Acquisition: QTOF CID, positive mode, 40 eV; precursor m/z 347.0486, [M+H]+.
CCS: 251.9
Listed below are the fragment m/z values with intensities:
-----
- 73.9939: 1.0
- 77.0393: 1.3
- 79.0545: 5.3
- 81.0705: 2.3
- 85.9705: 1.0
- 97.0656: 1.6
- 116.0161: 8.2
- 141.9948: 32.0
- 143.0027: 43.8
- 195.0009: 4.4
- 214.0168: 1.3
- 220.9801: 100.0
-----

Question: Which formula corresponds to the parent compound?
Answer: C11H14N4O5S2
Question: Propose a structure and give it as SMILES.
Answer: CS(=O)(=O)Nc1nnc(NC(=O)C2(C(=O)O)CC=CCC2)s1
